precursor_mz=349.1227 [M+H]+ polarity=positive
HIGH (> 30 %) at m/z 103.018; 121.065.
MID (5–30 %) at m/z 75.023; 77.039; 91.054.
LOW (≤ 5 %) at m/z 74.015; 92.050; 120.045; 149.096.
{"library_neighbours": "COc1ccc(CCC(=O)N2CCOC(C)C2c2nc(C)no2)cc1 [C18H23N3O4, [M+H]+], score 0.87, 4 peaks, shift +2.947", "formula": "C17H20N2O4S", "precursor_ion": "C17H21N2O4S+", "diagnostic_ions": "91.054 = benzyl/tropylium, 77.039 = phenyl", "rdbe": "9", "smiles": "CCOc1ccc(CNS(=O)(=O)c2ccc(C(N)=O)cc2)cc1C", "name": "4-{[(4-ethoxy-3-methylphenyl)methyl]sulfamoyl}benzamide", "instrument": "Bruker timsTOF Pro 2", "collision_energy": "60 eV", "ccs": "172.6"}
